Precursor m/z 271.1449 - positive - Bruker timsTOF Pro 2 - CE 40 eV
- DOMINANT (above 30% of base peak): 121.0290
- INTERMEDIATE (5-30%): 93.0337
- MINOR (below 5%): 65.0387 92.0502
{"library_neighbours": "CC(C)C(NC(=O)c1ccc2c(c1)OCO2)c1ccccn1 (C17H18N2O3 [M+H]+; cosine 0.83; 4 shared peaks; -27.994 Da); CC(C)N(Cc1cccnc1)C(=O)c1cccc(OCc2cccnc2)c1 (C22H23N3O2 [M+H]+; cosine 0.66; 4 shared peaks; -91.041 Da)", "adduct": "[M+H]+", "candidate_formulas": "C16H18N2O2 (+2.9 ppm), C11H19ClN6 (+6.1 ppm), C11H18F4N2O (+7.8 ppm), C13H22N2O2S (-9.5 ppm); 19 CHNOPSFCl formulas within 10 ppm", "formula": "C16H18N2O2", "fragments": "121.0290 C7H5O2+, 93.0337 C6H5O+", "smiles": "CC(C)Oc1ccc(C(=O)NCc2ccccn2)cc1"}
